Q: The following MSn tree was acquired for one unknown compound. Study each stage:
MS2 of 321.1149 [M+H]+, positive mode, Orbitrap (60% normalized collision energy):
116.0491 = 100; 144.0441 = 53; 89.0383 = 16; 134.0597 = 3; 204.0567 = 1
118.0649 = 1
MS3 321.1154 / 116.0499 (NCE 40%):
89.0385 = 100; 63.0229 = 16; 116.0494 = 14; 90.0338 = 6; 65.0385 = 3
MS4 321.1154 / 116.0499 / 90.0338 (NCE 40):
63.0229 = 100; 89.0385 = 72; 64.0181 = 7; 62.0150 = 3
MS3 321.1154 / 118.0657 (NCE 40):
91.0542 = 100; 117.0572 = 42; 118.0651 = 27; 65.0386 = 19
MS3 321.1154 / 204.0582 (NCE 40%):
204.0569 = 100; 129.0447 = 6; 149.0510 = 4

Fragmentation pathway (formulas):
C18H14FN4O+, minus C10H8FN3O gives C8H6N+, minus C2H2 gives C6H4N+
C18H14FN4O+, minus C10H6FN3O gives C8H8N+
C18H14FN4O+, minus C8H7N gives C10H7FN3O+
Q: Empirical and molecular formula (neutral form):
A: C18H13FN4O
Q: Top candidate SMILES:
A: Cc1c(C#N)cccc1C(=O)Nc1cn[nH]c1-c1ccccc1F
